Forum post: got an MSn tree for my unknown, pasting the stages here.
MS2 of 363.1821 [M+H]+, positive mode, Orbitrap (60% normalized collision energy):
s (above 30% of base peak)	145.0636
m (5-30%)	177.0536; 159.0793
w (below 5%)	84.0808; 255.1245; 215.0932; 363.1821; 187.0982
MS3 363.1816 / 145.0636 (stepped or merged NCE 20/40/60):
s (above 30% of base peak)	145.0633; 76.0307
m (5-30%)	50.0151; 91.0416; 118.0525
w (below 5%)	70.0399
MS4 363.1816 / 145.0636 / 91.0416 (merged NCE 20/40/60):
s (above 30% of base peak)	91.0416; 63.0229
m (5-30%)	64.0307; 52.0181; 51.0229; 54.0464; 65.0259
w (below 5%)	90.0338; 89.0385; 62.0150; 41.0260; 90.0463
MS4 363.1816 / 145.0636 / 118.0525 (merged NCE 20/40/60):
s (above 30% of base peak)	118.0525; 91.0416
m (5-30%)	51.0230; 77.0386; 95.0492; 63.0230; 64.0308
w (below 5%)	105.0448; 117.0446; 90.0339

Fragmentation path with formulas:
C21H23N4O2+, minus C13H16NO2 gives C8H7N3+, minus C2H2N2 gives C6H5N+
C21H23N4O2+, minus C13H16NO2 gives C8H7N3+, minus CHN gives C7H6N2+
Neutral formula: C21H22N4O2
Elucidated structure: O=C(c1ccc(-n2cnnc2)cc1)N1CCC(C(O)c2ccccc2)CC1
